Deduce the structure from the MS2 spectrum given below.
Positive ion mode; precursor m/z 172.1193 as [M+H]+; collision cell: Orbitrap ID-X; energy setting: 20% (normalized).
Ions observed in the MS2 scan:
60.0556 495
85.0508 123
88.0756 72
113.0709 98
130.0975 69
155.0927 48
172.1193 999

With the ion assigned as [M+H]+, the free molecule has mass 172.1193 - 1.0073 = 171.1120.
At 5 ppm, C6H13N5O stands as the lone formula (error +0.1 ppm, RDBE 3).
Peak-by-peak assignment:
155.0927 C6H11N4O+, loss of ammonia (H3N)
113.0709 C5H9N2O+, loss of CH5N3
88.0756 C4H10NO+, loss of C2H4N4
85.0508 C2H5N4+, loss of morpholine (C4H9NO)
60.0556 CH6N3+, loss of C5H8N2O
Putative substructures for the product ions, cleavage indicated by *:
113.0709 *C(=N)N1CCOCC1
88.0756 *N1CCOCC1
85.0508 *C(=N)N=C(N)N
60.0556 *N=C(N)N
What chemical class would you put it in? Organic nitrogen compounds > Organonitrogen compounds > Guanidines
The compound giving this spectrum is N-carbamimidoylmorpholine-4-carboximidamide, C6H13N5O, SMILES N=C(N=C(N)N)N1CCOCC1.
